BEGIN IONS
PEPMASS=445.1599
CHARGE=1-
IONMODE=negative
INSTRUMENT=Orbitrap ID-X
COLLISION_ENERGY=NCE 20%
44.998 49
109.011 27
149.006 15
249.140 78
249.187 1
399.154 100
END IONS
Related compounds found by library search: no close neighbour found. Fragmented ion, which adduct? [M+HCOO]-. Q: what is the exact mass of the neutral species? 400.1621. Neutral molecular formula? C22H25FN2O2S. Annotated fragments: 399.154 C22H24FN2O2S-, 109.011 C6H5S-. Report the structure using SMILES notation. CC1(C(=O)NCc2cccc(F)c2)CCCN(C(=O)CSc2ccccc2)C1. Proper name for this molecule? N-[(3-FLUOROPHENYL)METHYL]-3-METHYL-1-[2-(PHENYLSULFANYL)ACETYL]PIPERIDINE-3-CARBOXAMIDE.
